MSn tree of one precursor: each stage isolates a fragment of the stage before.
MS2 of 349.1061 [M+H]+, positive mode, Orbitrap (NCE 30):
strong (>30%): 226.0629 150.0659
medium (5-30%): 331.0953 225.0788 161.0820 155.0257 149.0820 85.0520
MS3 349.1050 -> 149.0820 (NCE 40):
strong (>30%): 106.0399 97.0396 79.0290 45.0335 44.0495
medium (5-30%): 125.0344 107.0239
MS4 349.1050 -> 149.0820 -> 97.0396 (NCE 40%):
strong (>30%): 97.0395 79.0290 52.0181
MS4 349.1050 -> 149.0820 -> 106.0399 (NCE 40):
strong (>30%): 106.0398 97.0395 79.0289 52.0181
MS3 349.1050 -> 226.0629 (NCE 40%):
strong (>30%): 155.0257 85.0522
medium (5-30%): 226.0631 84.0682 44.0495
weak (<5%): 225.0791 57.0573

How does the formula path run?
C16H18ClN4O3+ -(C9H9ClO3)-> C7H9N4+ -(C2H5N)-> C5H4N3+
C16H18ClN4O3+ -(C5H5N3O)-> C11H13ClNO2+
1. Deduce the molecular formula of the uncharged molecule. C16H17ClN4O3
2. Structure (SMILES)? Cc1cc(OCC(=O)NCCNC(=O)c2cnccn2)ccc1Cl
